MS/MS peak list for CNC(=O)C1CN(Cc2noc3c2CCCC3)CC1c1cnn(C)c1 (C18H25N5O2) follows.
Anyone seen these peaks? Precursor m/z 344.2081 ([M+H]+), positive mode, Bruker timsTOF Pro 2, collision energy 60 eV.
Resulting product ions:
95.0607:999[C5H7N2+] 135.0923:563[C8H11N2+] 133.0767:526[C8H9N2+] 94.0652:233[C6H8N+] 121.0764:224[C7H9N2+] 161.0717:193[C9H9N2O+] 136.0903:189 162.1033:180[C9H12N3+]
